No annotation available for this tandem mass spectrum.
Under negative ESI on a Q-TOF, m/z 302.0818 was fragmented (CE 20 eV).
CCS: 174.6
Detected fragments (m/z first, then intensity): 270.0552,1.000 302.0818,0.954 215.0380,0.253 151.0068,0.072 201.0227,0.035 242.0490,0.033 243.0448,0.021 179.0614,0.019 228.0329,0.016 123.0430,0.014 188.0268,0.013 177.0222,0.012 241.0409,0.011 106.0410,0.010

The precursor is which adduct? [M-H]-. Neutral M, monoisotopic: 303.0887. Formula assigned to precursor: C14H13ClN5O-. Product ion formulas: 270.0552 C13H9ClN5-, 215.0380 C12H8ClN2-, 201.0227 C11H6ClN2-, 151.0068 C7H4ClN2-. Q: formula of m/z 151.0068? C7H4ClN2-. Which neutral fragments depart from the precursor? CH4O (methanol) to 270.0552. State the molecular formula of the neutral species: C14H14ClN5O. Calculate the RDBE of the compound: 10. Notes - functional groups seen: methoxy; aniline nitrogen; nitrile; benzene ring; pyrrolidine; aryl chloride. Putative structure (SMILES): COC1CN(c2cc(Cl)ccc2C#N)CC1c1c[nH]nn1.
